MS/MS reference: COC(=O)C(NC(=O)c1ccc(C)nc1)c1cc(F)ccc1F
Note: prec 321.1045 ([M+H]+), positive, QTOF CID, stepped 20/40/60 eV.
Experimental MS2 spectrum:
MAJOR (> 30 %): 321.1057 [C16H15F2N2O3+]	261.0844 [C14H11F2N2O+]	93.0575 [C6H7N+]
MODERATE (5–30 %): 243.0740 [C14H9F2N2+]	241.0778	147.0559	122.0604 [C7H8NO+]	94.0649 [C6H8N+]	92.0498 [C6H6N+]
MINOR (≤ 5 %): 233.0890 [C13H11F2N2+]	213.0826 [C13H10FN2+]	120.0447 [C7H6NO+]	119.0608 [C7H7N2+]
Collision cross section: 179.3
